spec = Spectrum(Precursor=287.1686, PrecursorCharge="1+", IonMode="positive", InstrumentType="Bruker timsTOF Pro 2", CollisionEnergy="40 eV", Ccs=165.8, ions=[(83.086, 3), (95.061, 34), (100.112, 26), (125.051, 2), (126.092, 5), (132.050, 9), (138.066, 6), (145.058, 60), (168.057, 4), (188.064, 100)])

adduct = [M+H]+
formula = C13H20F2N4O
smiles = CC1CCN(C(=O)NCCc2nccn2C(F)F)CC1
